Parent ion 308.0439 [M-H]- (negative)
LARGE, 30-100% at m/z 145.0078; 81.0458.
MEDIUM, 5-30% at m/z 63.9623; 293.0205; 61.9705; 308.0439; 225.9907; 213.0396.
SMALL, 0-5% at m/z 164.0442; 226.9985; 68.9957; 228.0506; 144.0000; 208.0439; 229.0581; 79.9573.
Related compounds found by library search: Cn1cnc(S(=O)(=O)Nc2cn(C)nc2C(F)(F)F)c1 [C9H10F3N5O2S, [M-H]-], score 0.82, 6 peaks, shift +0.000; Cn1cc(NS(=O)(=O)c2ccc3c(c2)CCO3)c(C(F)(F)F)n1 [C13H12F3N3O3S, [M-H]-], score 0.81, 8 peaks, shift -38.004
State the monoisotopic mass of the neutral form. 309.0507
Molecular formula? C9H10F3N5O2S
Which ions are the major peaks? 293.0205 C8H6F3N5O2S-; 226.9985 C5H4F3N3O2S-; 225.9907 C5H3F3N3O2S-; 164.0442 C5H5F3N3-; 145.0078 C4H5N2O2S-; 81.0458 C4H5N2-; 63.9623 O2S-; 61.9705 NOS-
List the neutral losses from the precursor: CH3 (a methyl radical) to 293.0205
What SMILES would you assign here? Cn1cc(S(=O)(=O)Nc2cn(C)nc2C(F)(F)F)cn1
Compound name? 1-methyl-N-[1-methyl-3-(trifluoromethyl)-1H-pyrazol-4-yl]-1H-pyrazole-4-sulfonamide
MS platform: Orbitrap ID-X
Energy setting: NCE 45%
